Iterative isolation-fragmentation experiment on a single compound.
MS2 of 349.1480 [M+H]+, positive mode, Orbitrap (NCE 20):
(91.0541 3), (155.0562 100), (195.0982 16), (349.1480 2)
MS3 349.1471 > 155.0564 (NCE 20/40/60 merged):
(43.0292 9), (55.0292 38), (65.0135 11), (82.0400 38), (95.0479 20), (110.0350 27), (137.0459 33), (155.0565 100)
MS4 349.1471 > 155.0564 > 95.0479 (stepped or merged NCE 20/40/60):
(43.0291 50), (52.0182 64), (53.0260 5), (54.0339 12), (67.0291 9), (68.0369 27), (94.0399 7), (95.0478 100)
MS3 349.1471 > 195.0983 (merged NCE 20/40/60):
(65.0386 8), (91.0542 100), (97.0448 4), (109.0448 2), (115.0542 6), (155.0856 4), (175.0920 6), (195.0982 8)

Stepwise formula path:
C17H19F2N4O2+ -(C12H12F2)-> C5H7N4O2+ -(CH2NO2)-> C4H5N3+
C17H19F2N4O2+ -(C5H6N4O2)-> C12H13F2+
formula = C17H18F2N4O2
class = Pyrimidines and pyrimidine derivatives
smiles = O=C(NO)c1cnc(NC2(c3ccccc3)CCC(F)(F)CC2)nc1
